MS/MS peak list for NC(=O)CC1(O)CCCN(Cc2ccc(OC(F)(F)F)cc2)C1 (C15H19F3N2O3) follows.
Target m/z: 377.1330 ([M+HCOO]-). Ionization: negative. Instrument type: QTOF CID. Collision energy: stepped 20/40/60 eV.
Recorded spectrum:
LARGE [>30%]:
331.127 [C15H18F3N2O3-]; 272.089
MEDIUM [5-30%]:
175.036
SMALL [<5%]:
329.136; 131.059; 116.050 [C8H6N-]; 84.990 [CF3O-]
